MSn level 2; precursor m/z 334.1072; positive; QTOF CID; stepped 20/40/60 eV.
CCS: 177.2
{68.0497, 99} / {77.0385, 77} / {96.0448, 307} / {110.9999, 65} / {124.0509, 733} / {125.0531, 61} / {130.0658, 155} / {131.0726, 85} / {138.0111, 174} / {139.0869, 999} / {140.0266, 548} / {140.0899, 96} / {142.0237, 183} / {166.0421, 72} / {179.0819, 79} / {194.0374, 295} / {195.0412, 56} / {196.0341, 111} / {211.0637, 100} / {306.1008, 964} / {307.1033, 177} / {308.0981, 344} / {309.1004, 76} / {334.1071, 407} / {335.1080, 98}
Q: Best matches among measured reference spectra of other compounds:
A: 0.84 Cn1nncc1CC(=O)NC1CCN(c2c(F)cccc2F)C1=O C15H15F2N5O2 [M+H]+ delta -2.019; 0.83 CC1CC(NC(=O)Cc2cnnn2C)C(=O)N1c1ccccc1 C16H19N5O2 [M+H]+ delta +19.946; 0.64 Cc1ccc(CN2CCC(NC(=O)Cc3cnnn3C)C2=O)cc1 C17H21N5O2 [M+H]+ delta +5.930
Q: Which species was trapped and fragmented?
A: [M+H]+
Q: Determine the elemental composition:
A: C15H16ClN5O2
Q: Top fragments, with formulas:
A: 140.0266 C7H7ClN+, 124.0509 C5H6N3O+, 96.0448 C5H6NO+
Q: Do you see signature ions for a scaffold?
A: 77.0385 = phenyl
Q: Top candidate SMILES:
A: C1(NC(=O)Cc2cnnn2C)CCN(c2ccccc2Cl)C1=O
